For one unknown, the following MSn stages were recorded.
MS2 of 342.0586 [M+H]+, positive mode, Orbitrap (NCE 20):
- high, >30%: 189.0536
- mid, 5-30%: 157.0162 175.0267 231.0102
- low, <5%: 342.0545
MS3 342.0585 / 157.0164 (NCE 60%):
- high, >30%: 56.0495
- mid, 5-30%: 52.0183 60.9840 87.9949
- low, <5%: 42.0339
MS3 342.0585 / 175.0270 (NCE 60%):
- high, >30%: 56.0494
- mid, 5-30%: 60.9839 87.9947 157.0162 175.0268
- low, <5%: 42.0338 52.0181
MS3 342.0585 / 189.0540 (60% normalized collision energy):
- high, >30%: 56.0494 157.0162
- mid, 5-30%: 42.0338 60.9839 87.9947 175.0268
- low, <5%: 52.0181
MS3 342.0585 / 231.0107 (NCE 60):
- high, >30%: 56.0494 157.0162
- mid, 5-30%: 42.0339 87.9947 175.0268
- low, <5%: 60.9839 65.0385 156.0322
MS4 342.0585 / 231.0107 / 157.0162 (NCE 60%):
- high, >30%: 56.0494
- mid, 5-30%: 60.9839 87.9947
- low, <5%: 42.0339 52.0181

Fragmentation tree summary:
C13H14ClFN5OS+, minus C7H8FN3S gives C6H6ClN2O+
C13H14ClFN5OS+, minus C7H4FNS gives C6H10ClN4O+
C13H14ClFN5OS+, minus C6H6FN gives C7H8ClN4OS+, minus CH2N2S gives C6H6ClN2O+
Question: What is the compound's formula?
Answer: C13H13ClFN5OS
Question: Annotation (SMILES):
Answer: Cc1c(Cl)c(C(=O)NNC(=S)Nc2ccc(F)cc2)nn1C
Question: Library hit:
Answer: 2-[(4-chloro-1,5-dimethyl-1H-pyrazol-3-yl)carbonyl]-N-(4-fluorophenyl)hydrazinecarbothioamide
